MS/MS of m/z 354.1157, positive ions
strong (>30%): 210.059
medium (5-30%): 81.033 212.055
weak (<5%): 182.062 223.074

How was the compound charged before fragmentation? [M+H]+
Neutral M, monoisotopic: 353.1086
State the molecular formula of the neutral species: C20H19NO3S
Structural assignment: O=C(c1ccc(COc2ccc3ccccc3c2)o1)N1CCSCC1
Which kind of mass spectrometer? Bruker timsTOF Pro 2
Which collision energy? 20 eV
CCS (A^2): 199.0
